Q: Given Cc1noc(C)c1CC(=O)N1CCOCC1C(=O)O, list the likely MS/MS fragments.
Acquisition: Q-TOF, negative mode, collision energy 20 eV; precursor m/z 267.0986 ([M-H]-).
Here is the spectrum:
69.0357 (3), 95.0140 (5), 113.0249 (15), 130.0517 (100), 154.0510 (35), 164.0713 (3), 267.0994 (5)
